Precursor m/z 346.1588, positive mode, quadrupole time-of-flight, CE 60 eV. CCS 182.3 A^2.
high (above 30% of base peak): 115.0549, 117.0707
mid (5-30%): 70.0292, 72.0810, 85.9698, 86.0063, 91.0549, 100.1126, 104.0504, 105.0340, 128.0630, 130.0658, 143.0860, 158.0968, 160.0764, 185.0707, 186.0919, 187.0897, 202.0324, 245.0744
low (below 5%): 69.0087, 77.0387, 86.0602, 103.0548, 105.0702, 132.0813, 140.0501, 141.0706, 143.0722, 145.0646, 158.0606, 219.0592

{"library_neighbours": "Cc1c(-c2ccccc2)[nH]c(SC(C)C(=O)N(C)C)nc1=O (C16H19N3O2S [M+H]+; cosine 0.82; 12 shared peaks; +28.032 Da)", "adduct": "[M+H]+", "formula": "C18H23N3O2S", "diagnostic_ions": "77.0387 = phenyl", "smiles": "Cc1c(-c2ccccc2)[nH]c(SC(C)C(=O)N(C)C(C)C)nc1=O"}
